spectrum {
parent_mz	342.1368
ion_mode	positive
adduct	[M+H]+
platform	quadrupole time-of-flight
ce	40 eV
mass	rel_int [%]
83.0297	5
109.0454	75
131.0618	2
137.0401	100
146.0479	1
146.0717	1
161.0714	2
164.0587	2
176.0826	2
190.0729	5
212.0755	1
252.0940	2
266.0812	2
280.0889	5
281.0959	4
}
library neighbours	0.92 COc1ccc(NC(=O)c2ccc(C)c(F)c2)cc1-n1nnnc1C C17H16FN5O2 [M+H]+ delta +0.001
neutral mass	341.1288
candidate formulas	C17H16FN5O2 (+2.1 ppm), C12H17ClFN9 (+4.6 ppm), C14H26ClFNO3P (-8.1 ppm); 55 CHNOPSFCl formulas within 10 ppm
formula	C17H16FN5O2
diagnostic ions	109.0454 = fluorobenzyl
smiles	COc1ccc(NC(=O)c2cc(F)ccc2C)cc1-n1nnnc1C
